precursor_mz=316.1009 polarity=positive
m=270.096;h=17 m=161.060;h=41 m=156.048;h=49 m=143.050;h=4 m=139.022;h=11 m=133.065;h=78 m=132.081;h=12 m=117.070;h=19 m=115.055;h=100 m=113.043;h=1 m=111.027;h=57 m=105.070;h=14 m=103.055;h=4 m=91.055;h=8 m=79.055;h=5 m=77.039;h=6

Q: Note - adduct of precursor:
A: [M+H]+
Q: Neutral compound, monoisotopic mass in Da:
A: 315.0929
Q: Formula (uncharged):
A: C17H17NO3S
Q: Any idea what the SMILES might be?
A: Cc1ccc(CC(=O)NC2CC(C(=O)O)c3ccccc32)s1
Q: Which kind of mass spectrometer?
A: Bruker timsTOF Pro 2
Q: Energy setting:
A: stepped 20/40/60 eV
Q: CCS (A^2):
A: 173.9
